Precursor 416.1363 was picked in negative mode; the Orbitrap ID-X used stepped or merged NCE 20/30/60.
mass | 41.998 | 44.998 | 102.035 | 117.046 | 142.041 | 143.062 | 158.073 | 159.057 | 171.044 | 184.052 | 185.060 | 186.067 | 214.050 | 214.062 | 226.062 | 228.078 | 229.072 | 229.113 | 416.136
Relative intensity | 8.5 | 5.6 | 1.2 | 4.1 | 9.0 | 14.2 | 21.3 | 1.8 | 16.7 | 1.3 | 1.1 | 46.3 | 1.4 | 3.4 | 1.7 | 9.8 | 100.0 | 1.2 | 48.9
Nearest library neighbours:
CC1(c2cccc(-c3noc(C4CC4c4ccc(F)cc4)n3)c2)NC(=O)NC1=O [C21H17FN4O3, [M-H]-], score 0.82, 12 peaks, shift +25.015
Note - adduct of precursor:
[M-H]-
Monoisotopic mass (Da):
417.1437
Formulas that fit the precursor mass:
C22H19N5O4 (-0.3 ppm), C16H20N9O3P (+2.2 ppm), C24H26Cl2FN (+2.3 ppm), C15H24FN7O2S2 (+4.5 ppm); 80 CHNOPSFCl formulas within 5 ppm
Deduce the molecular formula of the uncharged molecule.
C22H19N5O4
Can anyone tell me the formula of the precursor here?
C22H18N5O4-
Functional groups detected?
lactam, imide, urea, benzene ring
SMILES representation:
CC1(c2cccc(-c3noc(CN4CCc5ccccc5C4=O)n3)c2)NC(=O)NC1=O
